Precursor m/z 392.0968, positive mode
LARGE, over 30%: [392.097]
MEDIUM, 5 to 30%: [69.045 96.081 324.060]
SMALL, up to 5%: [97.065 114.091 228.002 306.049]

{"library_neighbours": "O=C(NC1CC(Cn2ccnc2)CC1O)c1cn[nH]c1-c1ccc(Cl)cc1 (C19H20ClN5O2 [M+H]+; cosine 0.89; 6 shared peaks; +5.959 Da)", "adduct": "[M+H]+", "formula": "C18H22BrN3O2", "smiles": "O=C(CCc1cccc(Br)c1)NC1CC(Cn2ccnc2)CC1O", "instrument": "Orbitrap ID-X", "collision_energy": "NCE 20"}
